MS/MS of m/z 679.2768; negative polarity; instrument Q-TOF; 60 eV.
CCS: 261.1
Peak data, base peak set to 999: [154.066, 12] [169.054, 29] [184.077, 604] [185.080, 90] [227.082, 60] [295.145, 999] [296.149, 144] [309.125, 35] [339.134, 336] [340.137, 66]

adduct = [2M-H]-
formula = C19H20N2O4
precursor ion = C38H39N4O8-
rdbe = 11
groups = carboxylic acid; amide; methoxy; benzene ring; pyridine; pyrrolidine
smiles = n1cc(C(=O)N2CCC(C)(C(=O)O)C2)cc(-c2ccc(OC)cc2)c1
name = 1-[5-(4-methoxyphenyl)pyridine-3-carbonyl]-3-methylpyrrolidine-3-carboxylic acid
